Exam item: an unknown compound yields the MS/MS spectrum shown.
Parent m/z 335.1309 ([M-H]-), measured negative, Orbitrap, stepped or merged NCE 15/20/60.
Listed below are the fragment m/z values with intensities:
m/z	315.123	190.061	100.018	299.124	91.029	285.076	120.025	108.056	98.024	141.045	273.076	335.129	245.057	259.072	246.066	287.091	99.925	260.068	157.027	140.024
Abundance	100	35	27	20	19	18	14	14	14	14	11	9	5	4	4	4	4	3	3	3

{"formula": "C19H17FN4O", "smiles": "N(=Cc1ccc(N2CCCC2)cc1)NC(=O)c1ccc(C#N)cc1F"}
